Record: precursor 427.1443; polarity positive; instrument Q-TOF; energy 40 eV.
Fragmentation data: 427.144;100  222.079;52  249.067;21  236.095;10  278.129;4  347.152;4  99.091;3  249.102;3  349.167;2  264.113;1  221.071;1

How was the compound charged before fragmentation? [M+H]+
Elemental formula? C21H22N4O4S
Structure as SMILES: c1ccc2c(=O)n(-c3ccc(C(=O)N4CCCN(S(C)(=O)=O)CC4)cc3)cnc2c1
What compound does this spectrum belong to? 3-[4-(4-methanesulfonyl-1,4-diazepane-1-carbonyl)phenyl]-3,4-dihydroquinazolin-4-one
